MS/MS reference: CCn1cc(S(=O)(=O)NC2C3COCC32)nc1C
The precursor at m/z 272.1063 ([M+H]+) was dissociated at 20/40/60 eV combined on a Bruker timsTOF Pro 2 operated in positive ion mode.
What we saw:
68.0494:3[C4H6N+] 82.0652:5[C5H8N+] 83.0492:25[C5H7O+] 109.0764:15[C6H9N2+] 115.0329:5[C4H7N2S+] 129.0488:3[C5H9N2S+] 157.0439:4[C6H9N2OS+] 173.0387:100[C6H9N2O2S+] 175.0384:7 191.0492:5 242.0955:5[C10H16N3O2S+] 272.1069:39[C11H18N3O3S+]
Ion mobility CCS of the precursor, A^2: 164.1
